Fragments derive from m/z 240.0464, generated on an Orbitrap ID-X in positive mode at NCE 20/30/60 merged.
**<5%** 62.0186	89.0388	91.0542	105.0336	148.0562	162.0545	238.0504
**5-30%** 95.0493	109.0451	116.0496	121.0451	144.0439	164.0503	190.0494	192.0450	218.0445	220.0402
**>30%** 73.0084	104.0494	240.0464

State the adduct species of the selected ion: [M+H]+. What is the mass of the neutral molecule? 239.0394. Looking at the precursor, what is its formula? C11H8F2NO3+. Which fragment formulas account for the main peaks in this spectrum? 220.0402 C11H7FNO3+; 192.0450 C10H7FNO2+; 190.0494 C10H8NO3+; 144.0439 C9H6NO+; 116.0496 C8H6N+. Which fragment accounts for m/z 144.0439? C9H6NO+. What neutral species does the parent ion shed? FH (hydrogen fluoride) to 220.0402. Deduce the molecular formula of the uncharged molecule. C11H7F2NO3. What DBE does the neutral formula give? 8. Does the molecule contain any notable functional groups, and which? carboxylic acid; benzene ring. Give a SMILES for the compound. O=C(O)c1oc(-c2ccccc2)nc1C(F)F.
